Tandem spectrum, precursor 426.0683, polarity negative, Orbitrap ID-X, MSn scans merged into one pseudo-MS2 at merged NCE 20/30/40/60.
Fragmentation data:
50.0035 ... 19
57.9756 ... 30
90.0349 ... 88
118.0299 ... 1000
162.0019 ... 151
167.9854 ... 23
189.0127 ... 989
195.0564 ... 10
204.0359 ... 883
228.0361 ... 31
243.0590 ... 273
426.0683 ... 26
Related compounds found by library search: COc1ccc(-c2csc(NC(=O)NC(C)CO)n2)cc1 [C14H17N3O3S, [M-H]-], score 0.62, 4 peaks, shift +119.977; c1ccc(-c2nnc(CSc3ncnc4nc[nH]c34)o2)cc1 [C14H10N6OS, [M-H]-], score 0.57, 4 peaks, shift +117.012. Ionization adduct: [M-H]-. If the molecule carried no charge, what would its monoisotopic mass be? 427.0757. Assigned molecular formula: C21H18ClN3O3S. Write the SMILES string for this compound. COc1ccc(-c2cn3c(CC(=O)Nc4ccc(OC)c(Cl)c4)csc3n2)cc1.
